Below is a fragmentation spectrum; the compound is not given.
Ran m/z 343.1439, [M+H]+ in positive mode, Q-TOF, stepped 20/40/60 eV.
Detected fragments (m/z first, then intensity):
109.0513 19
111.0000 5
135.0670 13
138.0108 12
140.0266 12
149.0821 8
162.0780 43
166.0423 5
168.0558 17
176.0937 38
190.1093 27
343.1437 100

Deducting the [M+H]+ adduct from the precursor gives 343.1439 - 1.0073 = 342.1366 Da.
Mass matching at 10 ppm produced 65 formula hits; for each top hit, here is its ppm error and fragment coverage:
C12H16F2N8O2 +0.6 ppm, 91%
C14H20ClFN6O -1.4 ppm, 91%
C17H19ClN6 +1.9 ppm, 100%
In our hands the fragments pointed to C17H19ClN6: +1.9 ppm, RDBE 11.
Subformula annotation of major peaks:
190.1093 C9H12N5+, loss of C8H8ClN
176.0937 C8H10N5+, loss of C9H10ClN
162.0780 C7H8N5+, loss of C10H12ClN
140.0266 C7H7ClN+, loss of C10H13N5
138.0108 C7H5ClN+, loss of C10H15N5
135.0670 C6H7N4+, loss of C11H13ClN2
111.0000 C6H4Cl+, loss of C11H16N6
Fragment-to-structure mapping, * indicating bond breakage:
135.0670 *c1cc(C)nc2ncnn12
111.0000 *c1ccccc1Cl
Result: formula C17H19ClN6, SMILES Cc1cc(N2CCCN(c3ccccc3Cl)CC2)n2ncnc2n1
